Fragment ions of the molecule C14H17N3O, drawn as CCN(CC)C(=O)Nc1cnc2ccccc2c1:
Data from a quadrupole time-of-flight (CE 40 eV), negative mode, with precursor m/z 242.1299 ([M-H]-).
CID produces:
116.0502,9
143.0611,100
169.0400,6
CCS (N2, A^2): 159.2
